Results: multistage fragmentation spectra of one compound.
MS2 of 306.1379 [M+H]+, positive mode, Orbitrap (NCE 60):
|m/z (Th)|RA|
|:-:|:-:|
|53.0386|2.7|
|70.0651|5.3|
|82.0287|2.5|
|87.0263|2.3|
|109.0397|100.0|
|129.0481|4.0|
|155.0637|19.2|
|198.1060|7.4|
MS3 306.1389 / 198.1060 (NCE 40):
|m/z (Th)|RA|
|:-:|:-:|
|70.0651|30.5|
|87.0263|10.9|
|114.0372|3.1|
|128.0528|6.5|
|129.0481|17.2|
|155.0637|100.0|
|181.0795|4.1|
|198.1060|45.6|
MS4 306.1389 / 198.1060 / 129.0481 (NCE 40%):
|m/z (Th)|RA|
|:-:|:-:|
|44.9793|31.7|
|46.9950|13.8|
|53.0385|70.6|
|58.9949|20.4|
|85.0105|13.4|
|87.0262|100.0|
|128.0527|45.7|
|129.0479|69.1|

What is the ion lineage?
C14H20N5OS+, minus C5H4N2O gives C9H16N3S+, minus C4H7N gives C5H9N2S+
1. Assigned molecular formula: C14H19N5OS
2. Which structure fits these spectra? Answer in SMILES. Cc1nc(N2CCN(C(=O)c3cn[nH]c3C)CC2)sc1C
